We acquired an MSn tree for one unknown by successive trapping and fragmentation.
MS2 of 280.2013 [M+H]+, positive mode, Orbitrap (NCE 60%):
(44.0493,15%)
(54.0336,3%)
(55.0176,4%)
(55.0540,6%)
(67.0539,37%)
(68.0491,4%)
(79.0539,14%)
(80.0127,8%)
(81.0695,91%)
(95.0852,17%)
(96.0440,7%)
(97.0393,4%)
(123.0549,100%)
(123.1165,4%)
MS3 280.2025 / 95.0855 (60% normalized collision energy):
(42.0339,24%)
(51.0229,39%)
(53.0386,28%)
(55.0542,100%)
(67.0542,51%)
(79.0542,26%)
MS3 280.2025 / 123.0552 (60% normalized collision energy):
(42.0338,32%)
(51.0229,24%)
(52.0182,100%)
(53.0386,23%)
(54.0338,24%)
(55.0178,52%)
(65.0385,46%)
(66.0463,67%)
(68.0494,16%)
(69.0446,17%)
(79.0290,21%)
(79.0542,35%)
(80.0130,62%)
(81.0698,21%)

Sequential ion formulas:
C15H26N3O2+, minus C8H15N3O2 gives C7H11+
C15H26N3O2+, minus C9H19NO gives C6H7N2O+
1. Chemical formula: C15H25N3O2
2. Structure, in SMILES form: CC(NC(CCO)C1CCCCC1)c1ccc(=O)[nH]n1
